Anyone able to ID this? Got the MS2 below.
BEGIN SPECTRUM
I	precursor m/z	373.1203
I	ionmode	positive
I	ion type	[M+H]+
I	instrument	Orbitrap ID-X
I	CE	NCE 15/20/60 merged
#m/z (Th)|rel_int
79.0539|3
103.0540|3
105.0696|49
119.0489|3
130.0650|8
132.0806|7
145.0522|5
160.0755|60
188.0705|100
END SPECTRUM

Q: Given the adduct [M+H]+, what is the neutral mass? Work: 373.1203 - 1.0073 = 372.1130 Da.
Even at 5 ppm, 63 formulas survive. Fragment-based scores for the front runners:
C12H17FN8O3S +0.5 ppm, 100%
C16H18F2N2O6 -0.7 ppm, 100%
C13H21N6O3PS -0.9 ppm, 100%
C19H17FN2O5 +2.3 ppm, 100%
C19H20N2O4S -3.6 ppm, 100%
Coverage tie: C19H20N2O4S and C16H18F2N2O6. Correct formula C19H20N2O4S, mass error -3.6 ppm, RDBE 11.
Peak-by-peak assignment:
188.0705 C11H10NO2+, loss of C8H11NO2S
160.0755 C10H10NO+, loss of C9H11NO3S
132.0806 C9H10N+, loss of C10H11NO4S
130.0650 C9H8N+, loss of C10H13NO4S
105.0696 C8H9+, loss of C11H12N2O4S
Structural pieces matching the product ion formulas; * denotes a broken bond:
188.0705 *C(=O)CN1CCc2ccccc2C1=O
160.0755 *CN1CCc2ccccc2C1=O
105.0696 *Cc1ccccc1C
This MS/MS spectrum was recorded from Cc1ccccc1CS(=O)(=O)NC(=O)CN1CCc2ccccc2C1=O, which has the formula C19H20N2O4S.
